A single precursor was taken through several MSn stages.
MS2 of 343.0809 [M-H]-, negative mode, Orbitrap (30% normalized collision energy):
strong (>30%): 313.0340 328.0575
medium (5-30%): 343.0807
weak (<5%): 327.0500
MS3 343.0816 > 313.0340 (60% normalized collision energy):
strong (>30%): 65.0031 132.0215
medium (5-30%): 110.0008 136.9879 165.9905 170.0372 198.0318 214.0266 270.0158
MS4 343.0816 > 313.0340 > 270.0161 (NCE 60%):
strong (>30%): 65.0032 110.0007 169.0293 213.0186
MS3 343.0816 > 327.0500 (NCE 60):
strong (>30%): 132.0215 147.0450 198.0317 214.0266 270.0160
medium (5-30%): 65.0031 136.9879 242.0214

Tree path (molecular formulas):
C18H15O7- -(C2H6)-> C16H9O7- -(C2H3O)-> C14H6O6-
C18H15O7- -(CH4)-> C17H11O7-
Formula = C18H16O7
Np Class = Shikimates and Phenylpropanoids / Flavonoids
Smiles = COc1ccc(-c2cc(=O)c3c(O)c(OC)c(O)cc3o2)cc1OC
Name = Eupatilin
